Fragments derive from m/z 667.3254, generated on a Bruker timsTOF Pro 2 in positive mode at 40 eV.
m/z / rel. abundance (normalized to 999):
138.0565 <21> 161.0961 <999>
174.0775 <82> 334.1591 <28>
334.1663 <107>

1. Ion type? [2M+H]+
2. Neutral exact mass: 333.1576
3. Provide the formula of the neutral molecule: C18H23NO5
4. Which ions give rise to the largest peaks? 334.1663 C18H24NO5+; 174.0775 C7H12NO4+; 161.0961 C11H13O+
5. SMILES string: OC1C=C(C(=O)NC2CCOc3c(CC)cccc32)CC(O)C1O
